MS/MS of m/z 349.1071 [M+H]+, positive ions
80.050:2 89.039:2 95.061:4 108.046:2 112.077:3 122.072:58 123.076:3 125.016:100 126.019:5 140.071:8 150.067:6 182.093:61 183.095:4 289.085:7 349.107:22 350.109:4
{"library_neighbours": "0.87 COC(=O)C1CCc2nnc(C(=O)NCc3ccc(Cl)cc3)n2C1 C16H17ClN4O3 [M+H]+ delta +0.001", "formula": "C16H17ClN4O3", "rdbe": "10", "smiles": "COC(=O)C1CCn2c(nnc2C(=O)NCc2ccc(Cl)cc2)C1", "instrument": "Bruker timsTOF Pro 2", "collision_energy": "40 eV", "ccs": "187.7"}
